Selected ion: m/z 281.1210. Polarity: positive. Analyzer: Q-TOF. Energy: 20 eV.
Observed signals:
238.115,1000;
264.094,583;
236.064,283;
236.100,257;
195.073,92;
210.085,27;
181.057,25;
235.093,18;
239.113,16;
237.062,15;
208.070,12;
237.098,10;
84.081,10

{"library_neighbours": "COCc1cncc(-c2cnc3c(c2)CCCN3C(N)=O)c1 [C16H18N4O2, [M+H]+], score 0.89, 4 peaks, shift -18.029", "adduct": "[M+H]+", "neutral_mass": "280.1136", "candidate_formulas": "C13H14F2N4O (+0.6 ppm), C8H20N6OS2 (-1.0 ppm), C8H17FN6O2S (+7.0 ppm), C14H23Cl2F (-8.4 ppm); 21 CHNOPSFCl formulas within 10 ppm", "formula": "C13H14F2N4O", "fragments": "264.094 C13H12F2N3O+; 238.115 C12H14F2N3+; 236.100 C12H12F2N3+; 236.064 C11H8F2N3O+; 195.073 C10H9F2N2+", "smiles": "c1c(C#N)cc(F)c(N2CCCN(C(N)=O)CC2)c1F"}
